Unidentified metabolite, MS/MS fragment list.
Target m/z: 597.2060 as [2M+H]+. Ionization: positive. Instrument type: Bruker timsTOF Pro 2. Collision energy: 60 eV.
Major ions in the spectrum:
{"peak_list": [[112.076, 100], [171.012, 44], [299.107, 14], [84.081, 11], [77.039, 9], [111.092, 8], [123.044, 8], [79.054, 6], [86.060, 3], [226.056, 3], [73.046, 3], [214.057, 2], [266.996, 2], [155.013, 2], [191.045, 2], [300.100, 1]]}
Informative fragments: 84.081 = tetrahydropyridinium (piperidine type), 77.039 = phenyl. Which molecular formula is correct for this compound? C13H18N2O4S. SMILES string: COc1ccccc1S(=O)(=O)NC1CCN(C)C(=O)C1.
